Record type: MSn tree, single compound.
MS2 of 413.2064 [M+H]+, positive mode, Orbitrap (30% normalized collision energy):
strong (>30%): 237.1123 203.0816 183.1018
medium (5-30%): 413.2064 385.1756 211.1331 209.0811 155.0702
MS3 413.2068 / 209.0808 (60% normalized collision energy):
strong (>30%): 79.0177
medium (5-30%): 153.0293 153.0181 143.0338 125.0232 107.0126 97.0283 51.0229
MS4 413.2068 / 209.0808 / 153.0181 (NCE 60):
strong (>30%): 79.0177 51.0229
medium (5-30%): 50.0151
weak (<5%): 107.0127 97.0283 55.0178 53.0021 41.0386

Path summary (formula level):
C23H29N2O5+, minus C12H16N2O gives C11H13O4+, minus C4H8 gives C7H5O4+
{"formula": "C23H28N2O5", "smiles": "CCOc1cc(C(=O)Nc2cccc(N3CCCC3=O)c2)cc(OCC)c1OCC"}
